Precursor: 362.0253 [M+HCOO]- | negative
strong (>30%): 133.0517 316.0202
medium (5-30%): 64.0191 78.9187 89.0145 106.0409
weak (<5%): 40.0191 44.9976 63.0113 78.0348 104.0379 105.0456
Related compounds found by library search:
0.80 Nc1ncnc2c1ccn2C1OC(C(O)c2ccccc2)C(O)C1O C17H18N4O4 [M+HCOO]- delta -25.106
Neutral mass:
317.0276
Which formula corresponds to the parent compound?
C13H12BrN5
Top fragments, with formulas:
316.0202 C13H11BrN5-; 133.0517 C6H5N4-; 78.9187 Br-
Notable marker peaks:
78.9187 = bromide
Can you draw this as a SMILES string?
c1cc(Br)ccc1CNc1ccc2nnc(C)n2n1
Exam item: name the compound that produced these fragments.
N-[(4-bromophenyl)methyl]-3-methyl-[1,2,4]triazolo[4,3-b]pyridazin-6-amine
Instrument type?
Orbitrap ID-X, MSn scans merged into one pseudo-MS2
Collision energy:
merged NCE 15/20/40/60
